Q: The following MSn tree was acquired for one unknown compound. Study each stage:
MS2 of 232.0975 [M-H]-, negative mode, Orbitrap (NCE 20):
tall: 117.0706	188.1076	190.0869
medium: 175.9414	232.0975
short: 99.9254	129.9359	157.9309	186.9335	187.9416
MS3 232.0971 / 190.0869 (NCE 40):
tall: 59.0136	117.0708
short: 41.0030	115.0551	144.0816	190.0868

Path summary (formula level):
C13H14NO3-, minus C2H2O gives C11H12NO2-
FORMULA	C13H15NO3
CLASS	Organoheterocyclic compounds > Tetrahydroisoquinolines
SMILES	CC(=O)N1CCc2ccccc2C1CC(=O)O
